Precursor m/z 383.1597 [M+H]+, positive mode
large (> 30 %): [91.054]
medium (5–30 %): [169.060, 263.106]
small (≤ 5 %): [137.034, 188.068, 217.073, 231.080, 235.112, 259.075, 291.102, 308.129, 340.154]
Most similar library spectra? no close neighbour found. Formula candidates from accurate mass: C21H22N2O5 (-1.2 ppm), C13H27Cl2F3N4O (+2.7 ppm), C14H24F6N2OS (+2.8 ppm), C10H24F2N4O9 (+3.4 ppm), C10H24ClN10O2P (+3.8 ppm); 53 CHNOPSFCl formulas within 5 ppm. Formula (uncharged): C21H22N2O5. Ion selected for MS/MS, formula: C21H23N2O5+. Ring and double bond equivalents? 12. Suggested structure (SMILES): COC(=O)C1=C(C)NC(=O)NC1c1ccc(OCc2ccccc2)c(OC)c1. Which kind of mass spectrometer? Orbitrap ID-X. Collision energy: NCE 30.
